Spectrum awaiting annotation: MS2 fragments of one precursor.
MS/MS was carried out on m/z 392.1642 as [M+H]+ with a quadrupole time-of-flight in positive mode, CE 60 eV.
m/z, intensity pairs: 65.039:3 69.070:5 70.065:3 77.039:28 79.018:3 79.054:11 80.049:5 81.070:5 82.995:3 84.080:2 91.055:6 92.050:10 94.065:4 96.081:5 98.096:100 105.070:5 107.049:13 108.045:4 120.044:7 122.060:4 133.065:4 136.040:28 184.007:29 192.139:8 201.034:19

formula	C19H25N3O4S
smiles	Cc1[nH]c(C(=O)N2CCC(COc3ccccc3)CC2)c(C)c1S(N)(=O)=O
